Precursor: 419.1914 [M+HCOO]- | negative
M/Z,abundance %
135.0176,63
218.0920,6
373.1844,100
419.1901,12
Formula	C17H25F3N4O2
Rdbe	6
Name	N-(2,2-dimethyloxan-4-yl)-4-[3-(trifluoromethyl)-1H-pyrazol-1-yl]piperidine-1-carboxamide
Smiles	CC1(C)CC(NC(=O)N2CCC(n3ccc(C(F)(F)F)n3)CC2)CCO1
Instrument	Bruker timsTOF Pro 2
Collision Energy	20/40/60 eV combined
Ccs	201.6
